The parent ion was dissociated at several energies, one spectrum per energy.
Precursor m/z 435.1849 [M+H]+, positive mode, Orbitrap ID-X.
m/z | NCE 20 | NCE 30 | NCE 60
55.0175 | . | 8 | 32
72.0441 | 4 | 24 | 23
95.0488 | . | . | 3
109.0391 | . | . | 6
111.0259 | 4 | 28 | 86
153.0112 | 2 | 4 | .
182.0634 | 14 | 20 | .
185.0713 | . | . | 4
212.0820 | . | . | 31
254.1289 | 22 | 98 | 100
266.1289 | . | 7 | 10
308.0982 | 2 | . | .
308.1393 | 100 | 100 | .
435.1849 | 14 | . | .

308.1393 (C18H18N3O2+) rules the low-energy spectrum, and 254.1289 (C15H16N3O+) rules the high-energy one.
Question: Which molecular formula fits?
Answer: C24H26N4O2S
Question: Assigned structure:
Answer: CC(C)c1ccc(-c2cc3c(=O)n(CCC(=O)NCCc4cccs4)ccn3n2)cc1
